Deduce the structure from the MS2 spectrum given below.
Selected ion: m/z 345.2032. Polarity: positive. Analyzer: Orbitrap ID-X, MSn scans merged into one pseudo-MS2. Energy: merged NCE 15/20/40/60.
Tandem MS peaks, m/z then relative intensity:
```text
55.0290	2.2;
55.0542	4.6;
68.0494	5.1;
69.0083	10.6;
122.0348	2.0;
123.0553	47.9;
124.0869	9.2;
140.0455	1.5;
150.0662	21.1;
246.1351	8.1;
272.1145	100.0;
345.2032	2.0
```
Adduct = [M+H]+
Formula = C17H24N6O2
Groups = urea, pyrazole, pyrimidine
Smiles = c1c(C2CC2)nn(-c2nc(C)c(C)c(=O)[nH]2)c1NC(=O)NC(C)(C)C
